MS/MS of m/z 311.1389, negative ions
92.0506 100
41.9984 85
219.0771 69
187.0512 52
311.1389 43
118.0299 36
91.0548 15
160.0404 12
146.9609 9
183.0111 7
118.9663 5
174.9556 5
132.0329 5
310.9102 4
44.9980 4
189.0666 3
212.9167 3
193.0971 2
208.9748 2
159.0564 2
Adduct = [M-H]-
Formula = C18H20N2O3
Diagnostic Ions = 41.9984 = cyanate
Smiles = COCCNC(=O)c1cccc(NC(=O)Cc2ccccc2)c1
Instrument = Orbitrap ID-X, MSn scans merged into one pseudo-MS2
Collision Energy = stepped or merged NCE 20/30/40/60
